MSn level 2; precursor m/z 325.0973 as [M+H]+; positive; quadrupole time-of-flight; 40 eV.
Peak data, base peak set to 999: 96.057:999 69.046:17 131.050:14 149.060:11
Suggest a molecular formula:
C13H16N4O4S
Resolved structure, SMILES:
Cc1ccc(S(=O)(=O)NCc2cnn(C)n2)c(C)c1C(=O)O
